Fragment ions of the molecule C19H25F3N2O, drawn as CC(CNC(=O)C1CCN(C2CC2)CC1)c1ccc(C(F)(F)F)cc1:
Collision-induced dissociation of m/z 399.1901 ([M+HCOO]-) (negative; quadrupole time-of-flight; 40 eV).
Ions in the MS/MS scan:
w, up to 5%: 153.0135
m, 5 to 30%: 133.0434 313.0668 353.1785
s, over 30%: 153.0510 [C9H7F2-] 173.0588 [C9H8F3-]
